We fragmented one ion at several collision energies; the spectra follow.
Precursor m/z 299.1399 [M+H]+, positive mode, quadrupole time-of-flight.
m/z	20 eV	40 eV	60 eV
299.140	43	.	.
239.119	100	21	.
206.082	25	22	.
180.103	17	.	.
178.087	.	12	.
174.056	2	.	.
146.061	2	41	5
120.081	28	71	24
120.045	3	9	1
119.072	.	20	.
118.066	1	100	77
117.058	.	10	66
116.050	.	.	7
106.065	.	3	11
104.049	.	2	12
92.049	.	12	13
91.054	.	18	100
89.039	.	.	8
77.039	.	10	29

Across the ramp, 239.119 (C15H15N2O+) is the base peak at the low end and 91.054 (C7H7+) at the high end.
FRAGMENTS: 239.119 C15H15N2O+, 206.082 C11H12NO3+, 180.103 C10H14NO2+, 178.087 C10H12NO2+, 146.061 C9H8NO+, 120.081 C8H10N+, 118.066 C8H8N+, 117.058 C8H7N+
FORMULA: C17H18N2O3
SMILES: c1cccc(NC(=O)c2ccc(C)c(NCC(=O)OC)c2)c1
